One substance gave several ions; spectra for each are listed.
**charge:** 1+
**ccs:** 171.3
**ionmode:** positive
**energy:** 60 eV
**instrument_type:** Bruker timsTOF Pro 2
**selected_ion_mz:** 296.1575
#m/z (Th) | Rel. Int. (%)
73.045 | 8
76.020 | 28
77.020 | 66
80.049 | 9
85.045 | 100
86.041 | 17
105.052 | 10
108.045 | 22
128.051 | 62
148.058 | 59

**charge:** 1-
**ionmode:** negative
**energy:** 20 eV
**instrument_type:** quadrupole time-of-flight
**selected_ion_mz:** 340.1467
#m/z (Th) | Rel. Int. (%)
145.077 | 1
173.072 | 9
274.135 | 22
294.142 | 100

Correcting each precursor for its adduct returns 295.1502 from 296.1575 as [M+H]+, 295.1485 from 340.1467 as [M+HCOO]-.
Which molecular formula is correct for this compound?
C15H19F2N3O
Fragmentation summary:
from the [M+H]+ precursor, 148.058 C6H8F2NO+, 128.051 C6H7FNO+, 108.045 C6H6NO+, 85.045 C5H6F+, 77.020 C3H3F2+
Structure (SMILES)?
NC1c2ccccc2CC1NC(=O)N1CCC(F)(F)CC1
